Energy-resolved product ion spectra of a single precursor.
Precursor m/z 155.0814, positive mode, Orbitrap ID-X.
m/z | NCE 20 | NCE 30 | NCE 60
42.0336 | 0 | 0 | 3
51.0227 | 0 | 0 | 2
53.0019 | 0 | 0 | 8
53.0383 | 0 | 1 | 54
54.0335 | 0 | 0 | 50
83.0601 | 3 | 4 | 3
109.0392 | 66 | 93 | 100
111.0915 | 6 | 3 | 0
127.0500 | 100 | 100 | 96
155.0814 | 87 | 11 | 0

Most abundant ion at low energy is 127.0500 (C5H7N2O2+); at high energy it is 109.0392 (C5H5N2O+).
- In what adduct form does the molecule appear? [M+H]+
- Peak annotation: 127.0500 C5H7N2O2+; 109.0392 C5H5N2O+
- What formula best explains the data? C7H10N2O2
- Canonical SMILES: CCn1nc(C)cc1C(=O)O
